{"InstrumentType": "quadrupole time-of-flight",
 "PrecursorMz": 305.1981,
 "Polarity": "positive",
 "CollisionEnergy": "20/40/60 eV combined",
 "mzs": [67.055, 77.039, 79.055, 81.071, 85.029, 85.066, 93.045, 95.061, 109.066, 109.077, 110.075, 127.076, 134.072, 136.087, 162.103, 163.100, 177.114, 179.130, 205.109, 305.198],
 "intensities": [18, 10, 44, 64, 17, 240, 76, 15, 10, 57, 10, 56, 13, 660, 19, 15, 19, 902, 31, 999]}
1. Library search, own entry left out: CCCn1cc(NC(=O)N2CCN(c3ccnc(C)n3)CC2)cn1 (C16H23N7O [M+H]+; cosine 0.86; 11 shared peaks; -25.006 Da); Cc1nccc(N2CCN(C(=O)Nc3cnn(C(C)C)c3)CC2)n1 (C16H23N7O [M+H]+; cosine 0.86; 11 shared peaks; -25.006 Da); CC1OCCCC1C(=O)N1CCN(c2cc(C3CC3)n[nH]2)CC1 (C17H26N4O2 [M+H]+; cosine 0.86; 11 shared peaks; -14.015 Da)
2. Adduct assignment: [M+H]+
3. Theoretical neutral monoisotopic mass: 304.1899
4. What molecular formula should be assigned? C16H24N4O2
5. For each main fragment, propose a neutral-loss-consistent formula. 179.130 C9H15N4+, 136.087 C7H10N3+, 85.066 C5H9O+
6. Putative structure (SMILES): O=C(CC1CCCCO1)N1CCN(c2nccnc2C)CC1
